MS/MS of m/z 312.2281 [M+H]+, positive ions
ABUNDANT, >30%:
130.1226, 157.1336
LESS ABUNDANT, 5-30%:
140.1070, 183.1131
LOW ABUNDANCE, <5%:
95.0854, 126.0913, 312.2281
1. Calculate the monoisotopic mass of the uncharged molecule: 311.2209
2. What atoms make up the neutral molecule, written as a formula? C16H29N3O3
3. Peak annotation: 183.1131 C9H15N2O2+, 157.1336 C8H17N2O+, 140.1070 C8H14NO+, 130.1226 C7H16NO+, 126.0913 C7H12NO+, 95.0854 C7H11+
4. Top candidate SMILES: CNC(=O)C1CCC(NC(=O)NC2CCCCC2CO)CC1
5. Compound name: 4-({[2-(hydroxymethyl)cyclohexyl]carbamoyl}amino)-N-methylcyclohexane-1-carboxamide
6. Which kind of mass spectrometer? Orbitrap ID-X
7. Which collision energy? NCE 20%
